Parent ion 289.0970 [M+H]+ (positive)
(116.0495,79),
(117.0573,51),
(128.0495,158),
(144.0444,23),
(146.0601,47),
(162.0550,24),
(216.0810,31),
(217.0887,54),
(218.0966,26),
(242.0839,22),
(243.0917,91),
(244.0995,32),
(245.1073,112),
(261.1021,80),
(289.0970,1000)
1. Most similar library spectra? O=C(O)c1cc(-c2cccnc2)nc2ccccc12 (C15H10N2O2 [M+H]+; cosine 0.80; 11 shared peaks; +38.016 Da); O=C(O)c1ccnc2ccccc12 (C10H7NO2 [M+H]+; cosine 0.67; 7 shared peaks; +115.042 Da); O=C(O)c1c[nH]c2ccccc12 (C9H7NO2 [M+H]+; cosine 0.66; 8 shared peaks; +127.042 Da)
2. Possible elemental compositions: C18H12N2O2 (-0.5 ppm), C12H17ClF4O (-2.4 ppm), C13H15F3N2S (-3.8 ppm); 25 CHNOPSFCl formulas within 5 ppm
3. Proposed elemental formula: C18H12N2O2
4. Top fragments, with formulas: 245.1073 C17H13N2+, 243.0917 C17H11N2+, 128.0495 C9H6N+
5. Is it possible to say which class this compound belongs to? Organoheterocyclic compounds > Quinolines and derivatives > Quinoline carboxylic acids
6. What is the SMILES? O=C(O)c1cc(-c2c[nH]c3ccccc23)nc2ccccc12
7. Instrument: Orbitrap ID-X
8. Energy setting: stepped or merged NCE 20/60
